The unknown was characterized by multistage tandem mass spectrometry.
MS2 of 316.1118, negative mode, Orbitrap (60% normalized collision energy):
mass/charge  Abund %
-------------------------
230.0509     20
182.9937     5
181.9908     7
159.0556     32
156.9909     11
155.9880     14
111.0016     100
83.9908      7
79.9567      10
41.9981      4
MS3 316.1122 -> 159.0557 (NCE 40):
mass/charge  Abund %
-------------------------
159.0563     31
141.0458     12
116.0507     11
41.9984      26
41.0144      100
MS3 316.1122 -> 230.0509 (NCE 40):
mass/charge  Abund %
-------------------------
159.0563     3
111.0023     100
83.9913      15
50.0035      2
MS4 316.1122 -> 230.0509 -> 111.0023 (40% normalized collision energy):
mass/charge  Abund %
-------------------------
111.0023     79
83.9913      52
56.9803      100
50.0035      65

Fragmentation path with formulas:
C16H18N3O2S- -(C4H8NO)-> C12H10N2OS- -(C8H7O)-> C4H3N2S-
Selected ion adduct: [M-H]-. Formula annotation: C16H19N3O2S. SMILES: Cc1cccc(C(=O)Nc2ncc(CN3CCOCC3)s2)c1.
